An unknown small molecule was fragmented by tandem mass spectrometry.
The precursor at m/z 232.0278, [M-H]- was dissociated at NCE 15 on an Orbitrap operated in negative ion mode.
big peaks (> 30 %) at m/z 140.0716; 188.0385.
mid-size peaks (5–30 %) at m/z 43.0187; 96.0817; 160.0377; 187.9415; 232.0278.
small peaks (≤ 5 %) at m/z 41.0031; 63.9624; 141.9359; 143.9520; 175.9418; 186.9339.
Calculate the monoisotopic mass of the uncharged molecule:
233.0358
Parent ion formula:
C8H10NO5S-
Assign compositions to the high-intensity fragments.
188.0385 C7H10NO3S-, 143.9520 C4O4S-, 140.0716 C7H10NO2-, 96.0817 C6H10N-, 63.9624 O2S-, 43.0187 C2H3O-
So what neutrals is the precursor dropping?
CO2 (carbon dioxide) to 188.0385
Predicted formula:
C8H11NO5S
Total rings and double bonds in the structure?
4
Annotated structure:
CC1(C)C(C(=O)O)N2C(=O)CC2S1(=O)=O
Which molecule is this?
Sulbactam
